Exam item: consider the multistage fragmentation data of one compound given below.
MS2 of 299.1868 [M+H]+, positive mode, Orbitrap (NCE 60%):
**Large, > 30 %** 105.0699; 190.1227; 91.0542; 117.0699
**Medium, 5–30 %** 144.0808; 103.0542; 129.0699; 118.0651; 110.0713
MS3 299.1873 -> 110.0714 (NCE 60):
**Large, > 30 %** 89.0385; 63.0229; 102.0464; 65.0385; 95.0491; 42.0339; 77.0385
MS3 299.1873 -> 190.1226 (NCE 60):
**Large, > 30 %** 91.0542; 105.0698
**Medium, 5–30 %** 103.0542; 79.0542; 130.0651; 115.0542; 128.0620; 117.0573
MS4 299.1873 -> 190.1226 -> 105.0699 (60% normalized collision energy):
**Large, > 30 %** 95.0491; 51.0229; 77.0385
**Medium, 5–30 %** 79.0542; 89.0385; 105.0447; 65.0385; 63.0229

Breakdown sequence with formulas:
C17H23N4O+ -(C12H15NO)-> C5H8N3+
C17H23N4O+ -(C5H7N3)-> C12H16NO+ -(C4H7NO)-> C8H9+
- What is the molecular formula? C17H22N4O
- Tentative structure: Cc1cc(NC(CN2CCOCC2)c2ccccc2)ncn1
